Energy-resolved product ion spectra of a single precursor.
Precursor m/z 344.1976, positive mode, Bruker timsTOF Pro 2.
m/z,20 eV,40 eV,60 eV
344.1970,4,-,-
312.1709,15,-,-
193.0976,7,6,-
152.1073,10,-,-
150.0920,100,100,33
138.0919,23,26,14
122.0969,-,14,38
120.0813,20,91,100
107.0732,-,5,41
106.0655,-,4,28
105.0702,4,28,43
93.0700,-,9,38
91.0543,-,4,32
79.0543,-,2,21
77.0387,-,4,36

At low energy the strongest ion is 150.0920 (C9H12NO+), but at high energy 120.0813 (C8H10N+) outgrows it.
Q: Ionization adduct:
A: [M+H]+
Q: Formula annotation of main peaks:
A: 312.1709 C18H22N3O2+; 152.1073 C9H14NO+; 150.0920 C9H12NO+; 138.0919 C8H12NO+; 122.0969 C8H12N+; 120.0813 C8H10N+; 107.0732 C7H9N+; 106.0655 C7H8N+
Q: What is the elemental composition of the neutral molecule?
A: C19H25N3O3
Q: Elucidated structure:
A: COCc1ccccc1CNC(=O)NCc1c(C)cc(C)nc1OC
